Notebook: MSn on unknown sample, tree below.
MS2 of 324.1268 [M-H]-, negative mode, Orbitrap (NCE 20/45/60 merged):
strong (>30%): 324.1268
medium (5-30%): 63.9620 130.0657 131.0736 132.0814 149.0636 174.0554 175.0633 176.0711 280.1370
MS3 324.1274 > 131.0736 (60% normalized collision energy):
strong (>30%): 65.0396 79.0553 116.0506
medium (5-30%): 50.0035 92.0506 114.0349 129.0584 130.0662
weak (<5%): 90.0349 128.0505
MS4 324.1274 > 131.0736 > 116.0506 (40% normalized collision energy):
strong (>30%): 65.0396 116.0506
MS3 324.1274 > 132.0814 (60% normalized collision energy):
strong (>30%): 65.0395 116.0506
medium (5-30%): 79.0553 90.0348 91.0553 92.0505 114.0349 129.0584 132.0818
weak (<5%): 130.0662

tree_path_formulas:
C16H22NO4S- -(C7H13O4S)-> C9H9N- -(CH3)-> C8H6N-
C16H22NO4S- -(C7H12O4S)-> C9H10N-
Q: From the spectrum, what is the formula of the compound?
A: C16H23NO4S
Q: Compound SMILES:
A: CC(C)(C)CCS(=O)(=O)Nc1ccc(C2CC2C(=O)O)cc1
